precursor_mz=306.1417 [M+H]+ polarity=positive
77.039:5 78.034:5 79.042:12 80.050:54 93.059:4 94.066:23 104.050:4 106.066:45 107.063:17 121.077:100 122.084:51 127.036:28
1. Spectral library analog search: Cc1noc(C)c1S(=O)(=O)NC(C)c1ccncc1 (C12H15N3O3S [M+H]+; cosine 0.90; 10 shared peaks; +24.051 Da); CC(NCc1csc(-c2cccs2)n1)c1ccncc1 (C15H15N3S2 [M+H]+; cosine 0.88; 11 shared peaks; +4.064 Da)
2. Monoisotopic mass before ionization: 305.1340
3. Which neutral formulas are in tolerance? C11H23N5OS2 (+0.1 ppm), C11H15N9O2 (-1.5 ppm), C16H17F2N3O (+1.5 ppm), C13H24ClN3OS (+5.1 ppm), C12H23ClF3NO2 (-8.3 ppm); 25 CHNOPSFCl formulas within 10 ppm
4. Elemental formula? C16H17F2N3O
5. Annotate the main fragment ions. 127.036 C7H5F2+, 122.084 C7H10N2+, 80.050 C5H6N+, 79.042 C5H5N+, 77.039 C6H5+
6. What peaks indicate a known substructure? 77.039 = phenyl
7. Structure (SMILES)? n1ccc(C(C)NCC(=O)NCc2cc(F)cc(F)c2)cc1
8. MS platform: Bruker timsTOF Pro 2
9. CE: 60 eV
10. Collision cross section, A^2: 164.3
